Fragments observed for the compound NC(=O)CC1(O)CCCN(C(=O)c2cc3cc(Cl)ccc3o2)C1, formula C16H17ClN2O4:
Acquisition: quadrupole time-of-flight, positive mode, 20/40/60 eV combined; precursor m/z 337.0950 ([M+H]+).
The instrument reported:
strong (>30%): 123.000 [C7H4Cl+] 178.990 [C9H4ClO2+]
medium (5-30%): 274.063 [C15H13ClNO2+] 302.059 [C16H13ClNO3+] 319.085 [C16H16ClN2O3+] 337.096 [C16H18ClN2O4+]
weak (<5%): 124.076 [C7H10NO+]
CCS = 177.2
